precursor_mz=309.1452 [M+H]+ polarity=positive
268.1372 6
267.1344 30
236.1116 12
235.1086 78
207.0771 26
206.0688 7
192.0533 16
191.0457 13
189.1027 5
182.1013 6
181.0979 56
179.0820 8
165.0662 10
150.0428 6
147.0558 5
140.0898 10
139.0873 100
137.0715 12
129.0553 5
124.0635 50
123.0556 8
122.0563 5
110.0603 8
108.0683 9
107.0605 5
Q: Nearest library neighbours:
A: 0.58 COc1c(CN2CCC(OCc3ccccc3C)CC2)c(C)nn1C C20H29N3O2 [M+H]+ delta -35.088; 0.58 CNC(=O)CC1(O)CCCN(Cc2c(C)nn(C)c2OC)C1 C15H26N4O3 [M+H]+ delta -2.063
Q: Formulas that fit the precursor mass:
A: C15H20N2O5 (+2.3 ppm), C13H22F2N2O2S (+3.0 ppm), C13H25FN2OS2 (-4.3 ppm), C10H21ClN6O3 (+5.1 ppm); 31 CHNOPSFCl formulas within 10 ppm
Q: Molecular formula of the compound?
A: C15H20N2O5
Q: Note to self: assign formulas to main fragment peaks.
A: 235.1086 C12H15N2O3+, 181.0979 C9H13N2O2+, 139.0873 C7H11N2O+
Q: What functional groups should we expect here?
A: ester; amide; methoxy; benzene ring
Q: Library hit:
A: methyl 2-[(3-acetamido-4-methoxyphenyl)carbamoyl]butanoate
Q: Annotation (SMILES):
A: c1cc(OC)c(NC(C)=O)cc1NC(=O)C(CC)C(=O)OC
Q: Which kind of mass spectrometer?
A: Bruker timsTOF Pro 2
Q: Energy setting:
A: 20/40/60 eV combined
Q: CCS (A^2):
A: 173.4
